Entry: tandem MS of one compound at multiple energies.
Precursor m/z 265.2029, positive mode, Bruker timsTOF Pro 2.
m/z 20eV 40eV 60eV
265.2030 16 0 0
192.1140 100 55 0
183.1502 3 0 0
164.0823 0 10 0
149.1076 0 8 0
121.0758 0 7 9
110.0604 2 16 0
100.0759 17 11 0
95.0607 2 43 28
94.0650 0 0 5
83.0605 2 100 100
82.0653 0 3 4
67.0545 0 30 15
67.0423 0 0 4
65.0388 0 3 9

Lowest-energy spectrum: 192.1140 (C10H14N3O+) on top. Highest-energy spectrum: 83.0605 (C4H7N2+) on top.
Question: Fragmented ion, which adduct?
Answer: [M+H]+
Question: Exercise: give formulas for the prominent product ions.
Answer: 192.1140 C10H14N3O+; 110.0604 C6H8NO+; 100.0759 C5H10NO+; 95.0607 C5H7N2+; 83.0605 C4H7N2+; 67.0545 C5H7+
Question: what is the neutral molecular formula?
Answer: C14H24N4O
Question: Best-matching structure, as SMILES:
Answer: Cc1cnn(C2CCN(C(=O)N(C)C(C)C)CC2)c1
